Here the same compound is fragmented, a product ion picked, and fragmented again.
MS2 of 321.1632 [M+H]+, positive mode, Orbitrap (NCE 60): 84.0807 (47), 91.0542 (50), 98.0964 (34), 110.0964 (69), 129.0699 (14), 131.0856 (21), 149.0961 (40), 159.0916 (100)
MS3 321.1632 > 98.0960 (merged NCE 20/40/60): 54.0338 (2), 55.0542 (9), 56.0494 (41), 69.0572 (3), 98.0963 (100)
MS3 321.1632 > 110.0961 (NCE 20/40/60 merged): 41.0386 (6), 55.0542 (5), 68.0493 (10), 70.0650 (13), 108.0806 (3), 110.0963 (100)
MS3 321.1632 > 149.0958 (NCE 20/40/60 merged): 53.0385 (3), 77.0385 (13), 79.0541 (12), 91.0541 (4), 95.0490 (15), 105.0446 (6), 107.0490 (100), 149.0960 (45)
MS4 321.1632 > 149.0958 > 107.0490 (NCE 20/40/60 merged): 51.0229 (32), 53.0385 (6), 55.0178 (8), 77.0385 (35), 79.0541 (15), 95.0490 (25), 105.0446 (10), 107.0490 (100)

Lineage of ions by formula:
C17H25N2O2S+ -(C11H13NO2S)-> C6H12N+
C17H25N2O2S+ -(C10H13NO2S)-> C7H12N+
Q: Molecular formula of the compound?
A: C17H24N2O2S
Q: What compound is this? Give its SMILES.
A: O=S(=O)(c1ccc2c(c1)CCCC2)N1CC(N2CCCC2)C1
